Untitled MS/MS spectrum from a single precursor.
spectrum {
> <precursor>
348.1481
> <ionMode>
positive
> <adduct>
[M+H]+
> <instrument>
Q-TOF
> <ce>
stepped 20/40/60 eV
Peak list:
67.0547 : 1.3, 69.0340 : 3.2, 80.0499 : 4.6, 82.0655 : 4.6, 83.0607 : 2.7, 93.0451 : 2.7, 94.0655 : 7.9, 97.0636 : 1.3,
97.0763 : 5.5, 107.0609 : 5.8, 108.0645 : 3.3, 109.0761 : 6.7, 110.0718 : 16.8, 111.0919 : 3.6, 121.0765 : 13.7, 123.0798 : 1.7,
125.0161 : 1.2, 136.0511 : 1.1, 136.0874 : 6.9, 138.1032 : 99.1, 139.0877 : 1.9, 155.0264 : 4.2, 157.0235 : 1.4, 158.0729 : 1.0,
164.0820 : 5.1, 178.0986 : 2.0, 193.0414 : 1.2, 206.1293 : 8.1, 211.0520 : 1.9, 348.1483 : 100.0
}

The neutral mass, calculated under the [M+H]+ assumption, is 348.1481 - 1.0073 = 347.1408 Da.
Formula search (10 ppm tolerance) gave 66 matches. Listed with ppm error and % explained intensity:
C14H23FN3O4P -0.6 ppm, 100%
C13H19F2N5O4 +0.9 ppm, 99%
C18H22ClN3O2 +2.2 ppm, 98%
C16H21N5O2S -2.2 ppm, 99%
C16H18FN5O3 +4.2 ppm, 100%
Both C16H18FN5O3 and C18H22ClN3O2 rationalize the MS/MS pattern to the same extent, and the correct formula is C18H22ClN3O2 (+2.2 ppm, RDBE 9).
Taking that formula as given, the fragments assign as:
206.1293 C11H16N3O+, loss of C7H7ClO
138.1032 C7H12N3+, loss of C11H11ClO2
136.0874 C7H10N3+, loss of C11H13ClO2
121.0765 C7H9N2+, loss of C11H14ClNO2
110.0718 C5H8N3+, loss of C13H15ClO2
109.0761 C6H9N2+, loss of C12H14ClNO2
107.0609 C6H7N2+, loss of C12H16ClNO2
Assign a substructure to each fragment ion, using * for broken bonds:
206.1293 *CCCC(=O)Nc1c2c(nn1C)CCC2
138.1032 *Nc1c2c(nn1C)CCC2
136.0874 *Nc1c2c(nn1C)CCC2
121.0765 *c1c2c(nn1C)CCC2
It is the C18H22ClN3O2 compound drawn as Cc1cc(OCCCC(=O)Nc2c3c(nn2C)CCC3)ccc1Cl.
